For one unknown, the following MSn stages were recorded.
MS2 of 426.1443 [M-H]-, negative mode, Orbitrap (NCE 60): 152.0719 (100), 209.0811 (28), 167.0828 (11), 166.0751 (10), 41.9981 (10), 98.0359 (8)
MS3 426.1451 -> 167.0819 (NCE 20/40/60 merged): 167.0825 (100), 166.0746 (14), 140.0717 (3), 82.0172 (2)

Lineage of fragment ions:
C20H20F4N3O3- -(C12H9F4NO)-> C8H11N2O2-
So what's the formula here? C20H21F4N3O3
In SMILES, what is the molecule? O=C(NCC1(c2cc(F)cc(C(F)(F)F)c2)CC1)Nc1cc(C2CCOCC2)on1
